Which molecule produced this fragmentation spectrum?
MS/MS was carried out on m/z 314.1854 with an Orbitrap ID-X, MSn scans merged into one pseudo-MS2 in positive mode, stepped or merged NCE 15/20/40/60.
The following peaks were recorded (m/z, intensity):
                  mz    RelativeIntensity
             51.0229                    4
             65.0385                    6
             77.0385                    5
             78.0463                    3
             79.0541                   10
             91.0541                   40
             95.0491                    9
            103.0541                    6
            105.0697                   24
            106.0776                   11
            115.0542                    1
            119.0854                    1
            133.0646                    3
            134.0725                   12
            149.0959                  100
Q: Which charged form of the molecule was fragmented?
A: [M+H]+
Q: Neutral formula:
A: C18H23N3O2
Q: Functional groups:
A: amide; methoxy; benzene ring; pyrazole
Q: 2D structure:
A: COc1c(C)cc(CN(C)C(=O)c2n[nH]c3c2CCC3)cc1C
